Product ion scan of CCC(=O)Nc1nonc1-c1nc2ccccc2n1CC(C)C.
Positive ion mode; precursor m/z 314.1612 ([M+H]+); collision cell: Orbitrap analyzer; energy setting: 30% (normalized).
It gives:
>30%:
258.135 [C13H16N5O+]
5-30%:
57.033 [C3H5O+], 200.118, 202.072 [C9H8N5O+], 216.113
<5%:
160.050, 314.161 [C16H20N5O2+]
